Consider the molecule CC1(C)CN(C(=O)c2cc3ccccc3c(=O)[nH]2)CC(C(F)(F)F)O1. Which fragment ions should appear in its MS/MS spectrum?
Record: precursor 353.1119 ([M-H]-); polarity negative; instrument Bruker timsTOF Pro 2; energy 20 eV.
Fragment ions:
<peaks>
  <pt mz="144.0455" intensity="6" annotation="C9H6NO-"/>
  <pt mz="188.0354" intensity="8"/>
  <pt mz="241.0978" intensity="13" annotation="C14H13N2O2-"/>
  <pt mz="255.1139" intensity="25" annotation="C15H15N2O2-"/>
  <pt mz="283.1088" intensity="100" annotation="C16H15N2O3-"/>
  <pt mz="353.1116" intensity="74" annotation="C17H16F3N2O3-"/>
</peaks>
Ion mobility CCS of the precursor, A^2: 178.5
